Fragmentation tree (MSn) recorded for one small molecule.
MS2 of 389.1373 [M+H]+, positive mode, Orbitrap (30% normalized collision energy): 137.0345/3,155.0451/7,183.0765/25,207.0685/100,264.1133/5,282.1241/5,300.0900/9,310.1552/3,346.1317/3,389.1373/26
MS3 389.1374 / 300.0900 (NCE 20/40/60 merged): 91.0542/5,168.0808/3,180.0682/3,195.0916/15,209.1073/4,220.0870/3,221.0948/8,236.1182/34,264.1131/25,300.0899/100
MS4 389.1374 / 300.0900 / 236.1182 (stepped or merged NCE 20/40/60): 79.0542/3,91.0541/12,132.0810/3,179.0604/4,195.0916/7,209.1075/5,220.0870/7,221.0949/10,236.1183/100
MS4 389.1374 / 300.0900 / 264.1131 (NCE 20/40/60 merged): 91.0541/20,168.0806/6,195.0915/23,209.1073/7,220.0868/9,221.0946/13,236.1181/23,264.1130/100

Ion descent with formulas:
C19H22ClN4O3+, minus C3H7NO2 gives C16H15ClN3O+, minus CHClO gives C15H14N3+
C19H22ClN4O3+, minus C3H7NO2 gives C16H15ClN3O+, minus ClH gives C16H14N3O+
{"formula": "C19H21ClN4O3", "smiles": "CCOC(=O)C1=C(C)NC(=O)NC1c1c(C)nn(-c2ccc(C)cc2)c1Cl"}
